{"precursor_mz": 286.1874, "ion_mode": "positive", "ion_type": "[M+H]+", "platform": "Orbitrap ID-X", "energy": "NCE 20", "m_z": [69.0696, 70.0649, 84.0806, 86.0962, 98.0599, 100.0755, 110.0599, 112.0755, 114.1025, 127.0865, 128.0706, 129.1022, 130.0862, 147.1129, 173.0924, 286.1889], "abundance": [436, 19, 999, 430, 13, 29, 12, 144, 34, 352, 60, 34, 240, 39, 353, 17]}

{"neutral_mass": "285.1801", "precursor_ion": "C12H24N5O3+", "fragments": "173.0924 C7H13N2O3+, 130.0862 C6H12NO2+, 128.0706 C6H10NO2+, 127.0865 C6H11N2O+, 112.0755 C6H10NO+, 86.0962 C5H12N+, 84.0806 C5H10N+, 69.0696 C5H9+", "formula": "C12H23N5O3", "rdbe": "4", "groups": "carboxylic acid, primary amine, urea", "smiles": "CC1(CCCNC(=O)NCCCCC(N)C(=O)O)N=N1", "name": "DiZPK"}
